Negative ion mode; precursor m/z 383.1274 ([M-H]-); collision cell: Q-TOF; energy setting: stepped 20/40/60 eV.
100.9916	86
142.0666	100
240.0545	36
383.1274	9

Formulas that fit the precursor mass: C12H24F4N2O5S (+1.2 ppm), C20H21ClN4O2 (-1.6 ppm), C12H19F3N6O5 (-5.8 ppm); 130 CHNOPSFCl formulas within 10 ppm. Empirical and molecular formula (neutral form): C20H21ClN4O2. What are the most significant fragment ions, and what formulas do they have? 240.0545 C10H11ClN3O2-, 142.0666 C10H8N-, 100.9916 C3H2ClN2-. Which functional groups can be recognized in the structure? amide; alcohol; benzene ring; pyridine; pyrazole; aryl chloride. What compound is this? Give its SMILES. O=C(Cc1ccc2cccnc2c1)NC1CC(Cn2cc(Cl)cn2)CC1O.
